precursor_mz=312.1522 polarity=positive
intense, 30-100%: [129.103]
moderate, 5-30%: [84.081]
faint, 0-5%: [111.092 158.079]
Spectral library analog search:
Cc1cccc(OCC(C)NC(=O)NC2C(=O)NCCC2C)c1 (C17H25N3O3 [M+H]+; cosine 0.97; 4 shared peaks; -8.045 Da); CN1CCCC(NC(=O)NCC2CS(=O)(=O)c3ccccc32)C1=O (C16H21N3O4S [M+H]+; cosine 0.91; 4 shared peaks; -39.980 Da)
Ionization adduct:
[M+H]+
Predicted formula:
C15H19F2N3O2
Which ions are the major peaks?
129.103 C6H13N2O+; 84.081 C5H10N+
Which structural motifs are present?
lactam; urea; benzene ring; aryl fluoride
Which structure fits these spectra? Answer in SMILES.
CC1CCNC(=O)C1NC(=O)NCCc1cc(F)ccc1F
MS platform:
Bruker timsTOF Pro 2
Energy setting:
20 eV
Collision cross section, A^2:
251.9
